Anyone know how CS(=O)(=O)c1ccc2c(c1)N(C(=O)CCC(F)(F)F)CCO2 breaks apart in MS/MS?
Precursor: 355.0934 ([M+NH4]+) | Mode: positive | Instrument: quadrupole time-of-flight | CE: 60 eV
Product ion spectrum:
77.020 7 C3H3F2+
93.033 2 C6H5O+
97.026 5 C3H4F3+
106.065 11 C7H8N+
107.073 4 C7H9N+
120.045 76
125.021 6 C4H4F3O+
134.061 16 C8H8NO+
135.068 100 C8H9NO+
190.067 3
